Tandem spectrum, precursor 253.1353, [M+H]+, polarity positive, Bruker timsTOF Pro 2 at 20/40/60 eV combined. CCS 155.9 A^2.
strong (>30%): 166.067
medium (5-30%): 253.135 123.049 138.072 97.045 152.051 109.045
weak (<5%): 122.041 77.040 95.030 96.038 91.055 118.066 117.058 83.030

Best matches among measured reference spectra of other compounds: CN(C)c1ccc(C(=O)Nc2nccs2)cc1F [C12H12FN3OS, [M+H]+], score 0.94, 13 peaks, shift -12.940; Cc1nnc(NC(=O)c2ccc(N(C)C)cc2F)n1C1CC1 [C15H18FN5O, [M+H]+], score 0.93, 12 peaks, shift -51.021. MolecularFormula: C13H17FN2O2. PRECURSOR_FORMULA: C13H18FN2O2+. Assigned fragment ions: 166.067 C9H9FNO+; 152.051 C8H7FNO+; 138.072 C8H9FN+; 123.049 C7H6FN+; 97.045 C6H6F+. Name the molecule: 4-(dimethylamino)-2-fluoro-N-[(1s,3s)-3-hydroxycyclobutyl]benzamide. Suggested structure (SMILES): C(=O)(NC1CC(O)C1)c1ccc(N(C)C)cc1F.
